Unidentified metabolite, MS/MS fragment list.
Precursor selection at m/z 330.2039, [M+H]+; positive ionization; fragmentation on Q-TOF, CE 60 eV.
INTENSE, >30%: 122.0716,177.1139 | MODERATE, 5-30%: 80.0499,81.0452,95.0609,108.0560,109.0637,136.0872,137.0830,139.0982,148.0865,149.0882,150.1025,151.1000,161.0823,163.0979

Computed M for [M+H]+: 330.2039 - 1.0073 = 329.1966
Only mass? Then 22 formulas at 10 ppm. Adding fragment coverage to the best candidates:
C16H23N7O +0.7 ppm, 97%
C13H24FN7O2 -2.8 ppm, 91%
C14H28N5O2P -4.4 ppm, 91%
C15H27N3O5 +4.7 ppm, 93%
C13H27N7OS -9.6 ppm, 94%
Top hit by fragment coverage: C16H23N7O [+0.7 ppm, RDBE 9]
Annotated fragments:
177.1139 C9H13N4+, loss of C7H11N3O
163.0979 C8H11N4+, loss of C8H13N3O
161.0823 C8H9N4+, loss of C8H15N3O
151.1000 C7H11N4+, loss of C9H13N3O
148.0865 C8H10N3+, loss of C8H14N4O
139.0982 C6H11N4+, loss of C10H13N3O
136.0872 C7H10N3+, loss of C9H14N4O
122.0716 C6H8N3+, loss of C10H16N4O
108.0560 C5H6N3+, loss of C11H18N4O
Hence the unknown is CN(C)c1nccc(NCC2CCC(c3nc(C4CC4)n[nH]3)O2)n1, corresponding to C16H23N7O.
